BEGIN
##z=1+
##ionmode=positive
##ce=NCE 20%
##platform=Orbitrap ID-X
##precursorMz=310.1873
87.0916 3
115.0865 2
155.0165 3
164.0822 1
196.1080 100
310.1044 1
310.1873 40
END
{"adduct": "[M+H]+", "neutral_mass": "309.1801", "candidate_formulas": "C14H23N5O3 (-0.2 ppm), C12H25F2N5S (+0.5 ppm), C14H31NO2S2 (+1.3 ppm), C11H24FN5O4 (-3.9 ppm), C13H27NO7 (+4.1 ppm); 6 CHNOPSFCl formulas within 5 ppm", "formula": "C14H23N5O3", "precursor_ion": "C14H24N5O3+", "fragments": "196.1080 C9H14N3O2+, 87.0916 C4H11N2+", "rdbe": "6", "smiles": "COCCn1nc(C)c(NC(=O)N2CCNC(=O)C2C)c1C", "name": "N-[1-(2-methoxyethyl)-3,5-dimethyl-1H-pyrazol-4-yl]-2-methyl-3-oxopiperazine-1-carboxamide"}
